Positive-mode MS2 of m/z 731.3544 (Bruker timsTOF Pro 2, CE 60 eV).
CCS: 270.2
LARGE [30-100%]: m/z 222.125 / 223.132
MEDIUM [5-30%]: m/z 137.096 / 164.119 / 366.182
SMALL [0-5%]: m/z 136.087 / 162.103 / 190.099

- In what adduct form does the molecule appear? [2M+H]+
- Empirical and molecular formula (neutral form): C21H23N3O3
- Exercise: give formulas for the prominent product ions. 366.182 C21H24N3O3+, 222.125 C11H16N3O2+, 190.099 C10H12N3O+, 164.119 C9H14N3+
- SMILES: COC(=O)C1CCc2nnc(C(C)Oc3ccc4ccccc4c3)n2CC1
- Any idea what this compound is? methyl 3-[1-(naphthalen-2-yloxy)ethyl]-5H,6H,7H,8H,9H-[1,2,4]triazolo[4,3-a]azepine-7-carboxylate
